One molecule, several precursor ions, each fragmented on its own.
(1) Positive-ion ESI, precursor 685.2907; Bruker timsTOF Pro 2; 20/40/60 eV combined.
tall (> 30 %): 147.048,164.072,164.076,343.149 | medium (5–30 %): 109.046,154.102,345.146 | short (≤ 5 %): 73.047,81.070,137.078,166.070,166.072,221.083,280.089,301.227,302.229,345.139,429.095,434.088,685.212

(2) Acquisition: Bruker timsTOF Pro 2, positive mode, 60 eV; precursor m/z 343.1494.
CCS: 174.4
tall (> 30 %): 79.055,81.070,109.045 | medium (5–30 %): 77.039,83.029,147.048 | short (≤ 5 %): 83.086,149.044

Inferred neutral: 342.1417 from 685.2907 as [2M+H]+; 342.1421 from 343.1494 as [M+H]+
1. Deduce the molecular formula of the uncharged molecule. C16H23FN2O3S
2. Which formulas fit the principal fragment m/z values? from the [2M+H]+ precursor, 343.149 C16H24FN2O3S+; 164.076 C6H14NO2S+; 154.102 C9H13FN+; 81.070 C6H9+
3. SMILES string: CC(Cc1ccc(F)cc1)NC(=O)NCC1CCS(=O)(=O)CC1
4. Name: 1-[(1,1-dioxo-1lambda6-thian-4-yl)methyl]-3-[1-(4-fluorophenyl)propan-2-yl]urea
